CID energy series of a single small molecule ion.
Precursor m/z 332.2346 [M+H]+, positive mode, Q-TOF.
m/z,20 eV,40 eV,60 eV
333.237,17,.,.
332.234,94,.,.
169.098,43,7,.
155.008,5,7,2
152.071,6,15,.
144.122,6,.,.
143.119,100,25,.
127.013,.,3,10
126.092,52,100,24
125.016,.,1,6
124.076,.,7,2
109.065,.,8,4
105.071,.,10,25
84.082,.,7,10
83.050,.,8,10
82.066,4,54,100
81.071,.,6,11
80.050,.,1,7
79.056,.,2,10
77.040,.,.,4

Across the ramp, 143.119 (C7H15N2O+) is the base peak at the low end and 82.066 (C5H8N+) at the high end.
FORMULA	C19H29N3O2
NAME	4-(carbamoylmethyl)-N-[2-methyl-2-(4-methylphenyl)propyl]piperidine-1-carboxamide
SMILES	Cc1ccc(C(C)(C)CNC(=O)N2CCC(CC(N)=O)CC2)cc1
